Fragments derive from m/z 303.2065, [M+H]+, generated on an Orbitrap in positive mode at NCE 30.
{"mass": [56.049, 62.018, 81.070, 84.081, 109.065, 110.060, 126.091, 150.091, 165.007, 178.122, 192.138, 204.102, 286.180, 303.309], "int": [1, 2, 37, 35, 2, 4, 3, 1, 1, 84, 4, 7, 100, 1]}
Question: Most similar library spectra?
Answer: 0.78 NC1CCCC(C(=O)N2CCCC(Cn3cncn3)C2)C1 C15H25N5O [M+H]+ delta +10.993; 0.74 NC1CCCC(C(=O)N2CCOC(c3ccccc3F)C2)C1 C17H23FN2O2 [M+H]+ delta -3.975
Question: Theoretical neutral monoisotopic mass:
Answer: 302.1994
Question: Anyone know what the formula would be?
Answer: C18H26N2O2
Question: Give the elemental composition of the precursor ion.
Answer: C18H27N2O2+
Question: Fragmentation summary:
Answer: 286.180 C18H24NO2+; 204.102 C12H14NO2+; 178.122 C11H16NO+; 84.081 C5H10N+; 81.070 C6H9+
Question: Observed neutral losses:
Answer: H3N (ammonia) to 286.180
Question: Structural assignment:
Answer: NC1CCC(C(=O)N2CCC(Oc3ccccc3)CC2)CC1
